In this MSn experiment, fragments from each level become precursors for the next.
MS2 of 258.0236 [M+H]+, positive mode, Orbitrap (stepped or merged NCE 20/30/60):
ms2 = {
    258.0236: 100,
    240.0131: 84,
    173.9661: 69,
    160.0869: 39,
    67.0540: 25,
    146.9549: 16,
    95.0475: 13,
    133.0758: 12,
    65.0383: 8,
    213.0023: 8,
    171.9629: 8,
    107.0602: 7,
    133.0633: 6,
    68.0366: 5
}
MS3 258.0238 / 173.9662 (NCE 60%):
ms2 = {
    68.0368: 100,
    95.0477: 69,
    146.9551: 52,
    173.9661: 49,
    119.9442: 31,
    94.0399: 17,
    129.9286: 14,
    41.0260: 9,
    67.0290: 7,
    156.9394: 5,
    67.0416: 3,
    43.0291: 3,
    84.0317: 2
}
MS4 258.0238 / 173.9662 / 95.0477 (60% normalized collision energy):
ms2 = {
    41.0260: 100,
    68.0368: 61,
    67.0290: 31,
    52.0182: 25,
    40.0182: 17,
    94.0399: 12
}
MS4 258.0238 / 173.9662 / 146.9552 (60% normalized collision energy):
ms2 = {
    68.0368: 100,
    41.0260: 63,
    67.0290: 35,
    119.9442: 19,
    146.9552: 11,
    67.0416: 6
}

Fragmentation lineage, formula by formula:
C9H13BrN3O+, minus C5H8O gives C4H5BrN3+, minus Br gives C4H5N3+
C9H13BrN3O+, minus C5H8O gives C4H5BrN3+, minus CHN gives C3H4BrN2+
- Molecular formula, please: C9H12BrN3O
- Proper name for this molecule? 1-{[(5-bromopyrimidin-4-yl)amino]methyl}cyclobutan-1-ol
- Structure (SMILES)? OC1(CNc2ncncc2Br)CCC1
